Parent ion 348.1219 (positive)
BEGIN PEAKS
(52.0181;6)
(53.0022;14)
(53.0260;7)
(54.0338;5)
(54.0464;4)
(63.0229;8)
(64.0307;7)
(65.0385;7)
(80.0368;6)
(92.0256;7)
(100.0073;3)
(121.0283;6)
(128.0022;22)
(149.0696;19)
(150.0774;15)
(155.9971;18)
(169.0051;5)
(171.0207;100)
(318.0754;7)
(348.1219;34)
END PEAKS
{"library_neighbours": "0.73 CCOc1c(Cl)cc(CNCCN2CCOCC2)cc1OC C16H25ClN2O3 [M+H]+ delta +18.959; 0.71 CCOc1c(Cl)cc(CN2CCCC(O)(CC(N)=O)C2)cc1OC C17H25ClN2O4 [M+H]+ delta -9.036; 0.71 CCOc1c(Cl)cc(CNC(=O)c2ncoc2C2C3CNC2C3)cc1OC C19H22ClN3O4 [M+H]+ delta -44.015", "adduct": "[M+H]+", "formula": "C16H18ClN5O2", "precursor_ion": "C16H19ClN5O2+", "fragments": "171.0207 C8H8ClO2+, 155.9971 C7H5ClO2+, 150.0774 C6H8N5+, 149.0696 C6H7N5+, 128.0022 C6H5ClO+", "smiles": "CCOc1c(Cl)cc(CNc2ccc3nc(C)nn3n2)cc1OC", "instrument": "Orbitrap ID-X, MSn scans merged into one pseudo-MS2", "collision_energy": "NCE 20/40/45/60 merged"}
